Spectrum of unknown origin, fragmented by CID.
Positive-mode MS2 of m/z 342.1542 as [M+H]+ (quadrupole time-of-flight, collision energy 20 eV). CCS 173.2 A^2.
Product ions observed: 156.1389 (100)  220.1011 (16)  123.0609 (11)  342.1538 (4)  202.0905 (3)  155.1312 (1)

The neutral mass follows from [M+H]+ as 342.1542 - 1.0073 = 341.1469 Da.
Elemental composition C17H24FNO3S (+2.4 ppm, RDBE 6), picked from 43 formulas within 10 ppm.
Which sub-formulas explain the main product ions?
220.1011 C9H18NO3S+, loss of C8H7F
156.1389 C9H18NO+, loss of C8H7FO2S
123.0609 C8H8F+, loss of C9H17NO3S
Bond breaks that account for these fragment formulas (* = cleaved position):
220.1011 *S(=O)(=O)CC(=O)N1C(C)CCCC1C
156.1389 *CC(=O)N1C(C)CCCC1C
123.0609 *C(C)c1cccc(F)c1
The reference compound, O=C(CS(=O)(=O)C(C)c1cccc(F)c1)N1C(C)CCCC1C, has the formula C17H24FNO3S.
